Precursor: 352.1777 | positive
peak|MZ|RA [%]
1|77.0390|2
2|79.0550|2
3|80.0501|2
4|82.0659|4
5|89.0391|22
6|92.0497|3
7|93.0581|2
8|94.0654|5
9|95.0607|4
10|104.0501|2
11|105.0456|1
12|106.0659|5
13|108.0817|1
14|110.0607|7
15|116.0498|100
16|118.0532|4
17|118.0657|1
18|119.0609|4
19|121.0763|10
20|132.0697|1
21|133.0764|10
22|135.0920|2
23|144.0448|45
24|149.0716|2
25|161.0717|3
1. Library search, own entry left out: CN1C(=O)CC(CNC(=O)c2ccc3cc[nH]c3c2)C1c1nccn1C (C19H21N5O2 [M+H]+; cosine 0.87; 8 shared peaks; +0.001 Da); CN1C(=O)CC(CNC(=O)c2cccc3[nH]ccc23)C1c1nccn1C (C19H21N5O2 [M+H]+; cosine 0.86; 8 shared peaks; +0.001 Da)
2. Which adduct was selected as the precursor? [M+H]+
3. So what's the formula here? C19H21N5O2
4. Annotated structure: CN1C(=O)CC(CNC(=O)c2cc3ccccn3c2)C1c1cnn(C)c1
5. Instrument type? Bruker timsTOF Pro 2
6. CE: 60 eV
7. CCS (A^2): 188.2
